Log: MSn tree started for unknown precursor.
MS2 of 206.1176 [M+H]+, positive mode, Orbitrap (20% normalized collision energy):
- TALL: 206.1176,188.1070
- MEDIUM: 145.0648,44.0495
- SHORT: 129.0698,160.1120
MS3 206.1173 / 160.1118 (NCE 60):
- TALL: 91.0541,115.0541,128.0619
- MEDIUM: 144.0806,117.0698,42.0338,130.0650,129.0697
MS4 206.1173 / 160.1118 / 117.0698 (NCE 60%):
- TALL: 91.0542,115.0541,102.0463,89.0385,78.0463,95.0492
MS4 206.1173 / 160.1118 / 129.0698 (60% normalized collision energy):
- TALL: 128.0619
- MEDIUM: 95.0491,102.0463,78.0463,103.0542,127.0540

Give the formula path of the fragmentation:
C12H16NO2+, minus CH2O2 gives C11H14N+, minus C2H5N gives C9H9+
C12H16NO2+, minus CH2O2 gives C11H14N+, minus CH5N gives C10H9+
What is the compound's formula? C12H15NO2. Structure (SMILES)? CN1CC(C(=O)O)C(c2ccccc2)C1.
